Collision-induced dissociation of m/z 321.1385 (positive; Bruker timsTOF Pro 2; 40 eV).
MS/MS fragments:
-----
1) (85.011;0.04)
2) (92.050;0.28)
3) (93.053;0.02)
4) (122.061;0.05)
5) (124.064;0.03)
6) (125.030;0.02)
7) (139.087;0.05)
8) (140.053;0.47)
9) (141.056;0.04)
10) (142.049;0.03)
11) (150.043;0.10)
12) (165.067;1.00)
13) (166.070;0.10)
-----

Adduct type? [M+H]+. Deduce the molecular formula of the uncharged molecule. C15H20N4O2S. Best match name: 3-[1-(2-ethyl-1,3-thiazol-4-yl)ethyl]-1-(3-methoxy-6-methylpyridin-2-yl)urea. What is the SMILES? CCc1nc(C(C)NC(=O)Nc2nc(C)ccc2OC)cs1.
